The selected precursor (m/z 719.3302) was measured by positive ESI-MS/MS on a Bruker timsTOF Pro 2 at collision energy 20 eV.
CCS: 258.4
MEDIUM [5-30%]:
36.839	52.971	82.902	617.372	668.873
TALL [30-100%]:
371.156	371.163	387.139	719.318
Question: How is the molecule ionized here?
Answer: [2M+Na]+
Question: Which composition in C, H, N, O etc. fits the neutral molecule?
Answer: C19H20N6O
